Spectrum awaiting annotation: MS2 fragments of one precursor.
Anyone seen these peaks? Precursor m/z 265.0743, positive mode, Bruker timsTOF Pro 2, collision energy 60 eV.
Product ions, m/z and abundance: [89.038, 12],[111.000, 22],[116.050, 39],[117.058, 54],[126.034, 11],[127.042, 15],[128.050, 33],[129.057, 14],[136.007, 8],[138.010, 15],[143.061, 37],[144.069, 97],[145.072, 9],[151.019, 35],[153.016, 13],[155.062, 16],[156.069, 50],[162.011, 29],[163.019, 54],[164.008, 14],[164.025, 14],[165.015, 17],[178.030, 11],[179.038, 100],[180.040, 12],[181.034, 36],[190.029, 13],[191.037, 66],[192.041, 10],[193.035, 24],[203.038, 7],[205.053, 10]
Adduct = [M+H]+
Fragments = 191.037 C10H8ClN2+, 179.038 C9H8ClN2+, 162.011 C9H5ClN+, 156.069 C10H8N2+, 144.069 C9H8N2+, 143.061 C9H7N2+, 128.050 C9H6N+, 127.042 C9H5N+
Formula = C13H13ClN2O2
Groups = carboxylic acid; aniline nitrogen; benzene ring; pyridine; aryl chloride
Smiles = O=C(O)CCCNc1ccnc2cc(Cl)ccc12
